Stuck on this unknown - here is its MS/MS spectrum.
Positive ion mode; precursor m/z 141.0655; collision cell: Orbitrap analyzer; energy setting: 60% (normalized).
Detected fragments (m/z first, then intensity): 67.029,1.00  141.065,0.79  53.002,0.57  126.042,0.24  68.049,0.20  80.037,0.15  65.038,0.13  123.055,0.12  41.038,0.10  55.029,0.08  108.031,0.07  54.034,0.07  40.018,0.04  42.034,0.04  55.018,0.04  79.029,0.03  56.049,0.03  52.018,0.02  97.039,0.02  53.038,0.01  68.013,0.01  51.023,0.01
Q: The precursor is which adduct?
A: [M+H]+
Q: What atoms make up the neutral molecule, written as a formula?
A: C6H8N2O2
Q: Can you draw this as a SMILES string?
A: c1(C(=O)O)cc(CC)[nH]n1
Q: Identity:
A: 5-ethyl-1H-pyrazole-3-carboxylic Acid
